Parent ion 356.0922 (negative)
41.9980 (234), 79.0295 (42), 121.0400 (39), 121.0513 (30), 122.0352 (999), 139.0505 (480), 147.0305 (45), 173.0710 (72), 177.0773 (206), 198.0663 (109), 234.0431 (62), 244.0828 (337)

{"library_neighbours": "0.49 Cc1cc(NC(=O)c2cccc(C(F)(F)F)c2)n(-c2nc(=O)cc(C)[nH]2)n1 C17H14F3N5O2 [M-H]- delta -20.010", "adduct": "[M-H]-", "formula": "C17H16ClN5O2", "precursor_ion": "C17H15ClN5O2-", "fragments": "244.0828 C11H10N5O2-; 234.0431 C11H9ClN3O-; 198.0663 C11H8N3O-; 41.9980 CNO-", "diagnostic_ions": "41.9980 = cyanate", "smiles": "c1(-n2nc(C)cc2NC(=O)c2ccccc2Cl)nc(=O)c(C)c(C)[nH]1", "instrument": "Orbitrap ID-X", "collision_energy": "NCE 60"}
